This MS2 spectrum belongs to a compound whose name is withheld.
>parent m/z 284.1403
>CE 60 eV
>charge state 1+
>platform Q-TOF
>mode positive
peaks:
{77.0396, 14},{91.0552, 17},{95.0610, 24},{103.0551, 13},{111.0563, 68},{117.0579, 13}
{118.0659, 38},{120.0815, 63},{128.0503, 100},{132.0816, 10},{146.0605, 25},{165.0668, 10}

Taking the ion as [M+H]+, the neutral mass is 284.1403 - 1.0073 = 283.1330 Da.
Within 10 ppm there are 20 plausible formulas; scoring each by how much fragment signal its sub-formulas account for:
C7H19FN7O2P +3.0 ppm, 96%
C16H17N3O2 +3.3 ppm, 100%
C9H14FN9O +8.8 ppm, 100%
Tie-break: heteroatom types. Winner C16H17N3O2 (+3.3 ppm, RDBE 10); runner-up C9H14FN9O needs more element kinds.
Candidate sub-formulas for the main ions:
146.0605 C9H8NO+, loss of C7H10N2O
128.0503 C9H6N+, loss of C7H12N2O2
120.0815 C8H10N+, loss of C8H8N2O2
118.0659 C8H8N+, loss of C8H10N2O2
111.0563 C5H7N2O+, loss of C11H11NO
Give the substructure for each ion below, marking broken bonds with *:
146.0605 *C(=O)N1CCc2ccccc21
120.0815 *N1CCc2ccccc21
118.0659 *N1CCc2ccccc21
111.0563 *c1nnc(C2CC2)o1
Compound: O=C(CCc1nnc(C2CC2)o1)N1CCc2ccccc21; Formula: C16H17N3O2
